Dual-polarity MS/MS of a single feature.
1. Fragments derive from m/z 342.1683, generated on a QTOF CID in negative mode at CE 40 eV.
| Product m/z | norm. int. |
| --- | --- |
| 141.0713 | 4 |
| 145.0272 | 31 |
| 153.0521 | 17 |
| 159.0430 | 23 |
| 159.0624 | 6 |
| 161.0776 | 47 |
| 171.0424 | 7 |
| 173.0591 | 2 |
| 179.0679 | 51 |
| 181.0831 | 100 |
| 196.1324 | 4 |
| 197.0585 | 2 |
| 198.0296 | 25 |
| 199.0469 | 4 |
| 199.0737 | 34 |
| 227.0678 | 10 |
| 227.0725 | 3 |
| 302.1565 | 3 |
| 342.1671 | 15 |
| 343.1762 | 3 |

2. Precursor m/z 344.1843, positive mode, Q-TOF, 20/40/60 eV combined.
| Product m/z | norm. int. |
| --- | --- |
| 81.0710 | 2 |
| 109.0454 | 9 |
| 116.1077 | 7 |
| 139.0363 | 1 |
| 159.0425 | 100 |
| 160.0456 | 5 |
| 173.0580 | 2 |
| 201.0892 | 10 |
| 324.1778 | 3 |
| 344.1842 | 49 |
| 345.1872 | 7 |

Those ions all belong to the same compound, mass 343.1756 from 342.1683 as [M-H]-; 343.1770 from 344.1843 as [M+H]+.
Q: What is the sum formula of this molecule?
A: C18H24F3NO2
Q: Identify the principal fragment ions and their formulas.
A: from the [M-H]- precursor, 199.0737 C11H10F3-; 181.0831 C11H11F2-; 179.0679 C11H9F2-; 161.0776 C11H10F-; 145.0272 C7H4F3-
Q: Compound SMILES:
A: CCC(Cc1ccc(C(F)(F)F)cc1)C(=O)NCC1CCCOC1
